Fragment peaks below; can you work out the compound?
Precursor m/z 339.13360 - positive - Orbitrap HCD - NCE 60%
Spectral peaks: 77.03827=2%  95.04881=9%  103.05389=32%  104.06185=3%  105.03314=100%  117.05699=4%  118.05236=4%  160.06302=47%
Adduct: [M+H]+
Formula: C19H18N2O4
Smiles: CCCOC(=O)c1ccc(OCc2nnc(-c3ccccc3)o2)cc1
